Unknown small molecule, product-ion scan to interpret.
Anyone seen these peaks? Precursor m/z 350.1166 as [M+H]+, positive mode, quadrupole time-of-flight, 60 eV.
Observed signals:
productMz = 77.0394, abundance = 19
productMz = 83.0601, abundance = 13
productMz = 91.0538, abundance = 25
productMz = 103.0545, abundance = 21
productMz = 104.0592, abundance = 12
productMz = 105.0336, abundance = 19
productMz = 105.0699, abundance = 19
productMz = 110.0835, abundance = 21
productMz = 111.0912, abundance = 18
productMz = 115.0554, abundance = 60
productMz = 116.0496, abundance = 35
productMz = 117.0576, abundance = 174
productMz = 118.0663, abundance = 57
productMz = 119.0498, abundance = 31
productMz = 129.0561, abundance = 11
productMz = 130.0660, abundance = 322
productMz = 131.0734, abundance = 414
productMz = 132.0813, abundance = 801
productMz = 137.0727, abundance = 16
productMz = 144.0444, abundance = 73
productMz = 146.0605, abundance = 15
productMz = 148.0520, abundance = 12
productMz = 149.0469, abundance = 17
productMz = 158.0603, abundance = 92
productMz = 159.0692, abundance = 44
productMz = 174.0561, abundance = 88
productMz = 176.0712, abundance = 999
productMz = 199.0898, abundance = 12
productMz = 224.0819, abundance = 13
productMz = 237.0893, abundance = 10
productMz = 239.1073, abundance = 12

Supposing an [M+H]+ ion, M works out to 350.1166 - 1.0073 = 349.1093 Da.
87 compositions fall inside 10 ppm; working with C16H19N3O4S (-0.9 ppm; RDBE 9).
Product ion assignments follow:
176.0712 C10H10NO2+, loss of C6H10N2O2S
174.0561 C10H8NO2+, loss of C6H12N2O2S
158.0603 C10H8NO+, loss of C6H12N2O3S
144.0444 C9H6NO+, loss of C7H14N2O3S
132.0813 C9H10N+, loss of C7H10N2O4S
131.0734 C9H9N+, loss of C7H11N2O4S
130.0660 C9H8N+, loss of C7H12N2O4S
117.0576 C8H7N+, loss of C8H13N2O4S
115.0554 C9H7+, loss of C7H13N3O4S
Substructures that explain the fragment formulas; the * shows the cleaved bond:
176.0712 *N1CCCc2c(C(=O)O)cccc21
174.0561 *N1CCCc2c(C(=O)O)cccc21
158.0603 *C(=O)c1cccc2c1CCCN2*
132.0813 *c1cccc2c1CCCN2*
Candidate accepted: CCn1cc(S(=O)(=O)N2CCCc3c(C(=O)O)cccc32)nc1C, C16H19N3O4S.
